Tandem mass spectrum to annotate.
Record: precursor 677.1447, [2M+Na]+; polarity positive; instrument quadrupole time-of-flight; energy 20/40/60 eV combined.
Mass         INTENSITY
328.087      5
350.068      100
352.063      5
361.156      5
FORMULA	C14H17NO6S
SMILES	Cc1oc(C)c(S(=O)(=O)NC(C)Cc2ccco2)c1C(=O)O
